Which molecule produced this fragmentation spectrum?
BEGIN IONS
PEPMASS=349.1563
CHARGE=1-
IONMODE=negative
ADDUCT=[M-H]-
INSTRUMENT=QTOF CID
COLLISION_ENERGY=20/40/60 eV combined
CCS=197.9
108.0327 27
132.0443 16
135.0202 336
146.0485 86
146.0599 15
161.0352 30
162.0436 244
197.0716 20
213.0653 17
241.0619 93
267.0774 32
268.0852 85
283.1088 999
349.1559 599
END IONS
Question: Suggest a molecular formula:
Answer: C21H22N2O3
Question: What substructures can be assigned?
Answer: amide; methoxy; benzene ring; pyridine
Question: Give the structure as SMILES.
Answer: COc1cc(C)ccc1Oc1ccc(NC(=O)C2CC3C=CC2C3)cn1
